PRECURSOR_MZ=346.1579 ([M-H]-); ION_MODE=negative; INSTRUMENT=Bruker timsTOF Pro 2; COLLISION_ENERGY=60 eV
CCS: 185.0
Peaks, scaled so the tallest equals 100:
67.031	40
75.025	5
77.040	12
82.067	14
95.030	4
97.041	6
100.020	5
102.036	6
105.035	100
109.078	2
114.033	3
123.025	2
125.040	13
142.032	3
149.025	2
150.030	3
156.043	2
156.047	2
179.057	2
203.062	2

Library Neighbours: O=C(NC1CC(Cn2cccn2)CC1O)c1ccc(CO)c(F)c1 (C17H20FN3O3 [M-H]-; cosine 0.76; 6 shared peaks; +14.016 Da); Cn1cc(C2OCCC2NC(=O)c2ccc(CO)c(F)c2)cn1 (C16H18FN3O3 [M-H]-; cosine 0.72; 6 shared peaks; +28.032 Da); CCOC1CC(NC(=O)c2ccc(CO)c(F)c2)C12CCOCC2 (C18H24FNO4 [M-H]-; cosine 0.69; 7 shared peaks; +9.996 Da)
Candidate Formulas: C18H22FN3O3 (+1.9 ppm), C14H26F4NO2P (+4.2 ppm), C18H25N3O2S (-4.5 ppm), C12H27ClFN3O5 (+8.2 ppm); 52 CHNOPSFCl formulas within 10 ppm
Formula: C18H22FN3O3
Fragments: 105.035 C7H5O-; 97.041 C4H5N2O-; 95.030 C6H4F-; 77.040 C6H5-
Smiles: n1ccc(C2OCCC2NC(=O)c2ccc(CO)c(F)c2)n1C(C)C
